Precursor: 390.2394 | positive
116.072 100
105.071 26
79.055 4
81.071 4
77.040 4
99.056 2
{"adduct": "[M+H]+", "formula": "C21H31N3O4", "diagnostic_ions": "77.040 = phenyl", "groups": "amide; methoxy; urea; benzene ring", "smiles": "O=C(COC)N1CCN(C(=O)NCc2ccccc2C)CCC12CCOCC2", "instrument": "Bruker timsTOF Pro 2", "collision_energy": "60 eV", "ccs": "186.2"}
